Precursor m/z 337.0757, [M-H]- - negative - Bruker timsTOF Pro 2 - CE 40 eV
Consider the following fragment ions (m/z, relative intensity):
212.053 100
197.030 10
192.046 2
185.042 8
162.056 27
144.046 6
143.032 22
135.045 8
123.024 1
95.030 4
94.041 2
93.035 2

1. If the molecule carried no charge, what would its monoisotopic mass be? 338.0827
2. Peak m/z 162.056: C9H8NO2-
3. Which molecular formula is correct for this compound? C14H12F2N4O4
4. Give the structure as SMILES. C(=O)(O)C1Cn2cnnc2CN1C(=O)c1cccc(OC(F)F)c1
5. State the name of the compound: 7-[3-(difluoromethoxy)benzoyl]-5H,6H,7H,8H-[1,2,4]triazolo[4,3-a]pyrazine-6-carboxylic acid
